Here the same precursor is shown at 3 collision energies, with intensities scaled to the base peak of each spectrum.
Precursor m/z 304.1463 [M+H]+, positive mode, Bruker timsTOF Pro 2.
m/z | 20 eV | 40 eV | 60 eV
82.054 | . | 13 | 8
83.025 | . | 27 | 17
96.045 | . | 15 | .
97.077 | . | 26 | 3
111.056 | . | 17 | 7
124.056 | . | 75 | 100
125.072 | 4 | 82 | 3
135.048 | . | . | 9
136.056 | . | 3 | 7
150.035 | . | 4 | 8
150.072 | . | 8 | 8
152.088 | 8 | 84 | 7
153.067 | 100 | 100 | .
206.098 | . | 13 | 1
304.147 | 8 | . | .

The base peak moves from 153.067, C7H9N2O2+, at the lowest energy to 124.056, C7H7FN+, at the highest.
Propose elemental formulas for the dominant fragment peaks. 206.098 C12H13FNO+, 153.067 C7H9N2O2+, 152.088 C9H11FN+, 124.056 C7H7FN+, 111.056 C5H7N2O+, 97.077 C5H9N2+, 82.054 C4H6N2+
Assigned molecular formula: C16H18FN3O2
Can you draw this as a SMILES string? Cc1noc(CCCC(=O)N2CCCc3cc(F)ccc32)n1
